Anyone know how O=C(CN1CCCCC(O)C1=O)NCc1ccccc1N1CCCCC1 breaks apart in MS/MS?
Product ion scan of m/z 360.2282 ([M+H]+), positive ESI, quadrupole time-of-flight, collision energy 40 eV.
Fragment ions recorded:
174.1284 100 C12H16N+
142.0870 15 C7H12NO2+
114.0922 11 C6H12NO+
146.0973 9 C10H12N+
170.0820 8 C8H12NO3+
162.1283 7 C11H16N+
118.0659 3 C8H8N+
